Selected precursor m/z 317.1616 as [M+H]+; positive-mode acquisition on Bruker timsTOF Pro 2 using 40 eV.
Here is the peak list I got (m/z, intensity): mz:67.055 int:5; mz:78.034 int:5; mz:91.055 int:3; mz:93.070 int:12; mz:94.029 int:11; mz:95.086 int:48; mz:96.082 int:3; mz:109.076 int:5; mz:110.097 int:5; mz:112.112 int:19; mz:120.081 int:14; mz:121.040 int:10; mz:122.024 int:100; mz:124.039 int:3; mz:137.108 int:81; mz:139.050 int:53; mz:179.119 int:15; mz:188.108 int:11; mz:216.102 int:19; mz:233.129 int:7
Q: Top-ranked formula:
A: C16H20N4O3
Q: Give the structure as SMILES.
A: Cc1nc(C2(NC(=O)c3ccc(O)nc3)CCCCCC2)no1
